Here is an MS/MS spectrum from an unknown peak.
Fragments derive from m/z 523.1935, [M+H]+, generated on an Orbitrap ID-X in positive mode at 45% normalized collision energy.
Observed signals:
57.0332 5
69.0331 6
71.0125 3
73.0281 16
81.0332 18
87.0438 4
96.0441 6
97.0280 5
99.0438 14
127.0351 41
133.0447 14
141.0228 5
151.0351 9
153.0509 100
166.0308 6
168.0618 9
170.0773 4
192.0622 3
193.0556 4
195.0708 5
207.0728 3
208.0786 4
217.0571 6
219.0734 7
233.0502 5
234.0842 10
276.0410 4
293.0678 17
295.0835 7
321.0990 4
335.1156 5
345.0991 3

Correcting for [M+H]+, the parent compound comes out at 523.1935 - 1.0073 = 522.1862 Da.
Elemental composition C23H28F2N6O4S (+0.3 ppm, RDBE 12), picked from 225 formulas within 5 ppm.
Fragments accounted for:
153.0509 C9H7F2+, loss of C14H22N6O4S
127.0351 C7H5F2+, loss of C16H24N6O4S
99.0438 C5H7O2+, loss of C18H22F2N6O2S
81.0332 C5H5O+, loss of C18H24F2N6O3S
73.0281 C3H5O2+, loss of C20H24F2N6O2S
Substructures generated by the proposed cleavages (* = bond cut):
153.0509 *C1CC1c1ccc(F)c(F)c1
127.0351 *C(*)c1ccc(F)c(F)c1
99.0438 *C1CC(*)C(O)C1O
73.0281 *C(*)OCCO
Annotated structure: Ticagrelor (C23H28F2N6O4S), C1(O)C(OCCO)CC(n2nnc3c(NC4CC4c4ccc(F)c(F)c4)nc(SCCC)nc32)C1O
